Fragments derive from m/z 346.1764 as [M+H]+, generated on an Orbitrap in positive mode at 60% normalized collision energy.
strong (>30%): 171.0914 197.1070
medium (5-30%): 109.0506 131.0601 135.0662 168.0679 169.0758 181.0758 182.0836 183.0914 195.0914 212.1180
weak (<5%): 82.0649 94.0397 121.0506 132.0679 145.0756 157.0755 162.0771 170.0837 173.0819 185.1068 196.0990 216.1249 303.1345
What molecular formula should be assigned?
C19H19N7
Q: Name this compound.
2-(1-{3-methyl-[1,2,4]triazolo[4,3-a]pyrazin-8-yl}piperidin-4-yl)-1,8-naphthyridine
Give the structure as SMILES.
c12cccnc1nc(C1CCN(c3nccn4c(C)nnc34)CC1)cc2
